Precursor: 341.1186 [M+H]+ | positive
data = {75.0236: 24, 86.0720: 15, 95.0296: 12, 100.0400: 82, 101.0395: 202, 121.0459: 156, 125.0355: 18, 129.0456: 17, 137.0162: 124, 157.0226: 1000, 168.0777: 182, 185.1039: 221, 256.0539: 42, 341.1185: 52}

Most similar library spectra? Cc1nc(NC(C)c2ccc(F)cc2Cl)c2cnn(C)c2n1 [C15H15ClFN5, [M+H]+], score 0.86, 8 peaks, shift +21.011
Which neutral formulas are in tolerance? C12H19ClF2N4O3 (-0.2 ppm), C16H16N6OS (+2.0 ppm), C7H20Cl2F2N8O (+2.4 ppm), C15H18ClFN4O2 (+3.2 ppm), C12H24N2O5S2 (-3.9 ppm); 82 CHNOPSFCl formulas within 10 ppm
Based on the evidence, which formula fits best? C15H18ClFN4O2
Identify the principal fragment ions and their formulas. 185.1039 C7H13N4O2+; 157.0226 C8H7ClF+; 121.0459 C8H6F+
Substructure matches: amide; benzene ring; aryl fluoride; aryl chloride
SMILES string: CC(NC(=O)CCc1nc(N(C)C)no1)c1ccc(F)cc1Cl
Which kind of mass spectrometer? Bruker timsTOF Pro 2
CE: 20/40/60 eV combined
Collision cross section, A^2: 178.6
